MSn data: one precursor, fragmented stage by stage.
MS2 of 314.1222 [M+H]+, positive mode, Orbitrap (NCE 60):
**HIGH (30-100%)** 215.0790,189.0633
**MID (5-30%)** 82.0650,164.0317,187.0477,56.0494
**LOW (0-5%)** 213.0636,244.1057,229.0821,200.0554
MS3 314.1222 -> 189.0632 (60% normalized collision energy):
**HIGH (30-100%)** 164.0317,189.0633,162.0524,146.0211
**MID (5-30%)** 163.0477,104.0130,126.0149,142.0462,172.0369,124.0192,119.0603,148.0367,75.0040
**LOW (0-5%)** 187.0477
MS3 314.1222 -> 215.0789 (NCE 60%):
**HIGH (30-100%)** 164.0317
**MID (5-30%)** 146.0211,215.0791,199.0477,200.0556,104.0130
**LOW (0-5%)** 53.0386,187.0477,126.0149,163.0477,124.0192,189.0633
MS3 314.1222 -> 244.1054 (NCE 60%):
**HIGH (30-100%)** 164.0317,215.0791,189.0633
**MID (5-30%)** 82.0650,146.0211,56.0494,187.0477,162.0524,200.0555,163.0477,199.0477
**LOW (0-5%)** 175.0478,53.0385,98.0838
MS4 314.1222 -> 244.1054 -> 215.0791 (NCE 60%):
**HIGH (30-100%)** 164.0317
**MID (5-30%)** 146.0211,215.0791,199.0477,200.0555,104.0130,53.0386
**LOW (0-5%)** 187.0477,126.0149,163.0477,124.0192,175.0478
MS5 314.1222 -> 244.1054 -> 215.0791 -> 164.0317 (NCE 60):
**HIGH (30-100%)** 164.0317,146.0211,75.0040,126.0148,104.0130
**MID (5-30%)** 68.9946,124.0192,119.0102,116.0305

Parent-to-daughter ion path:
C13H15F3N5O+ -(C5H7N3O)-> C8H8F3N2+
C13H15F3N5O+ -(C3H5N3O)-> C10H10F3N2+
C13H15F3N5O+ -(C2H2N2O)-> C11H13F3N3+ -(CH3N)-> C10H10F3N2+ -(CH6FN)-> C9H4F2N+
Formula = C13H14F3N5O
Smiles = FC(F)(F)c1ccc(N2CCN(Cc3nnco3)CC2)nc1
